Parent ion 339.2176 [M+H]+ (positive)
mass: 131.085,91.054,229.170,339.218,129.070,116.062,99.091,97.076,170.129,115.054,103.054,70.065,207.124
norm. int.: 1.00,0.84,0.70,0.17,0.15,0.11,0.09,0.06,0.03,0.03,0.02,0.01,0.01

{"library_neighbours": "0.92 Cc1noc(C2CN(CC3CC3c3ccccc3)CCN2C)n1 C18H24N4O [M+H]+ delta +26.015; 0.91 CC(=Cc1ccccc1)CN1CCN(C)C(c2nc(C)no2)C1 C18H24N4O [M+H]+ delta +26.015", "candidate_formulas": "C20H34S2 (+0.4 ppm), C16H31FO6 (-0.4 ppm), C20H26N4O (-1.0 ppm), C12H28ClFN8 (-1.8 ppm), C19H30O5 (+3.0 ppm); 12 CHNOPSFCl formulas within 5 ppm", "formula": "C20H26N4O", "fragments": "229.170 C15H21N2+, 131.085 C10H11+, 129.070 C10H9+, 116.062 C9H8+, 99.091 C5H11N2+, 97.076 C5H9N2+, 91.054 C7H7+", "diagnostic_ions": "91.054 = benzyl/tropylium", "groups": "tertiary amine; benzene ring; piperazine", "smiles": "CC(=Cc1ccccc1)CN1CCN(C)C(c2nc(C3CC3)no2)C1", "name": "2-(3-cyclopropyl-1,2,4-oxadiazol-5-yl)-1-methyl-4-(2-methyl-3-phenylprop-2-en-1-yl)piperazine", "instrument": "Orbitrap ID-X", "collision_energy": "NCE 15/20/30/60 merged"}
